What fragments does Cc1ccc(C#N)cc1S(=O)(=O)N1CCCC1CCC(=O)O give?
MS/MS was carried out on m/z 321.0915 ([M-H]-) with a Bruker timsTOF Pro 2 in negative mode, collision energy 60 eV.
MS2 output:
  63.9627 7%
  64.9712 4%
  102.0359 8%
  116.0514 100%
  131.0377 7%
  131.0620 35%
  132.0458 7%
  132.9983 2%
  134.0071 37%
  141.0475 2%
  162.0020 16%
  195.0217 3%
